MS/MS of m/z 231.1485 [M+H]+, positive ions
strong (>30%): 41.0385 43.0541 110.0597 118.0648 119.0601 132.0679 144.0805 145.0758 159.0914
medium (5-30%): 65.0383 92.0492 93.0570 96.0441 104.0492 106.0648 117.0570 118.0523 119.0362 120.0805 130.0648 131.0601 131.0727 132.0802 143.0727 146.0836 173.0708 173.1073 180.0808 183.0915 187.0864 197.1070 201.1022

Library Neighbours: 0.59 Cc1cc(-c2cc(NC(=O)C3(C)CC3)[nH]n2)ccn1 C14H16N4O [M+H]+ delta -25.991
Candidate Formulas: C9H18F4N2 (+2.7 ppm), C14H18N2O (-3.0 ppm), C7H15FN8 (+3.7 ppm)
Formula: C14H18N2O
Class: Pyrazolopyridines
Smiles: C(=O)(c1c(C(C)C)nn2ccccc12)C(C)C
Name: ibudilast
Instrument: Orbitrap ID-X
Collision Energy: NCE 60
